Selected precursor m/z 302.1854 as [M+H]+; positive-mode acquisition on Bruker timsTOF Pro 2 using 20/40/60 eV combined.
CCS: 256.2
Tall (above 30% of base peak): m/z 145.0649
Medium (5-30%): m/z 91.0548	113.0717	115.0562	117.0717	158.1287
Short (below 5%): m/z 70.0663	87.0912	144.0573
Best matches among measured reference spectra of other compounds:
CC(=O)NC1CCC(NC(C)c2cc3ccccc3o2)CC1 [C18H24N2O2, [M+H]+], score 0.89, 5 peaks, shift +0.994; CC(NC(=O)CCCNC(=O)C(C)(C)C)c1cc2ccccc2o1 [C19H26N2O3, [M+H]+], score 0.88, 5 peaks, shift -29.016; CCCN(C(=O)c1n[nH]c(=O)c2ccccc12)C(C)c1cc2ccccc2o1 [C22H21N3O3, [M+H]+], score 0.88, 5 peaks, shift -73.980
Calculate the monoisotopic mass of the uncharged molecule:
301.1790
Formulas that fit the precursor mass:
C10H20FN9O (+2.1 ppm), C17H23N3O2 (-3.0 ppm), C8H25FN7O2P (-3.4 ppm), C9H24FN5O5 (+6.6 ppm), C16H28ClNO2 (-9.1 ppm); 15 CHNOPSFCl formulas within 10 ppm
Provide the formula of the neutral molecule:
C17H23N3O2
Candidate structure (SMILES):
CCNC(=O)N1CCC(NC(C)c2cc3ccccc3o2)C1
